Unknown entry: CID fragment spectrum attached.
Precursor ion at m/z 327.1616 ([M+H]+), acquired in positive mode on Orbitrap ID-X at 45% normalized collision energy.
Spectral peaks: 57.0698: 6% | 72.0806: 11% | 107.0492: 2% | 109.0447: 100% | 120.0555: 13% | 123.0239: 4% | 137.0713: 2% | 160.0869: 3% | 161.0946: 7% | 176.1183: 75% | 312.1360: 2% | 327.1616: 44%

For [M+H]+ the neutral molecule weighs 327.1616 - 1.0073 = 326.1543.
Accurate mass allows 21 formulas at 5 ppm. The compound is C18H19FN4O (+0.1 ppm, 11 rings plus double bonds).
Top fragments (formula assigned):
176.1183 C10H14N3+, loss of C8H6FNO
161.0946 C9H11N3+, loss of C9H9FNO
120.0555 C6H6N3+, loss of C12H14FNO
109.0447 C7H6F+, loss of C11H14N4O; fluorobenzyl
57.0698 C4H9+, loss of C14H11FN4O; butyl cation
The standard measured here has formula C18H19FN4O and structure CC(C)(C)c1cn2nc(C(=O)NCc3ccccc3F)ccc2n1.
